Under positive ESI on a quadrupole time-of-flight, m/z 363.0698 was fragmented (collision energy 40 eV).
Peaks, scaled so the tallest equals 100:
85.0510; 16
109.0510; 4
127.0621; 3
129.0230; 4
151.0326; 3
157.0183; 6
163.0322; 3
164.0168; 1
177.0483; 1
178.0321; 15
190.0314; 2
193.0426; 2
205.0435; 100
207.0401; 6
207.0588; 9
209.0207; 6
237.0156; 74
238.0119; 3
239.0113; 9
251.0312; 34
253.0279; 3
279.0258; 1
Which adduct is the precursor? [M+H]+
What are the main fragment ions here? 207.0588 C10H11N2OS+; 205.0435 C10H9N2OS+; 163.0322 C8H7N2S+; 157.0183 C4H5N4OS+; 129.0230 C3H5N4S+; 109.0510 C4H5N4+; 85.0510 C2H5N4+
Neutral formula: C14H14N6O2S2
Inferred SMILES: O=C(CSCc1nc2sc3c(c2c(=O)[nH]1)CCC3)Nc1nnc[nH]1
